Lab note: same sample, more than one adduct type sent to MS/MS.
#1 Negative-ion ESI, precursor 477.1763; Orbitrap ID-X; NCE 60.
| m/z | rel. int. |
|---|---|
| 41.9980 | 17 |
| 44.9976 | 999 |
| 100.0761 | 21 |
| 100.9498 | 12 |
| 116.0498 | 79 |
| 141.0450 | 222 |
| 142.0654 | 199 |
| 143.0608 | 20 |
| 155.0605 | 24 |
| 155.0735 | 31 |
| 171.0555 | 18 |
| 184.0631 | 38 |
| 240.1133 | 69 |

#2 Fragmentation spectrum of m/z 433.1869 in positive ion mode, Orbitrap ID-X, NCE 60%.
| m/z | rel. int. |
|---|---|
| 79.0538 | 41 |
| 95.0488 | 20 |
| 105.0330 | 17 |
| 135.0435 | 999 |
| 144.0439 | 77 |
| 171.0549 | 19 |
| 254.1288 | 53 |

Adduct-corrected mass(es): 432.1781 from 477.1763 as [M+HCOO]-, 432.1796 from 433.1869 as [M+H]+.
1. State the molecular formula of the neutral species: C24H24N4O4
2. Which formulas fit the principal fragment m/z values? from the [M+H]+ precursor, 254.1288 C15H16N3O+, 144.0439 C9H6NO+, 135.0435 C8H7O2+, 79.0538 C6H7+
3. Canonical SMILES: O=C(Cn1c(-c2nnc(CC(C)C)o2)cc2ccccc21)NCc1ccc2c(c1)OCO2
